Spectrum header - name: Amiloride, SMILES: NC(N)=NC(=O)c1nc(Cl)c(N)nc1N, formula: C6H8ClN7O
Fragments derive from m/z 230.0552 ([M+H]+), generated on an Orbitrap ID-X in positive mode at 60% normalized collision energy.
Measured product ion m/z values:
189.018 9
171.007 9
161.023 37
143.012 6
116.001 100
108.043 12
100.990 6
88.990 7
63.995 11
61.979 3
60.055 84
43.029 16
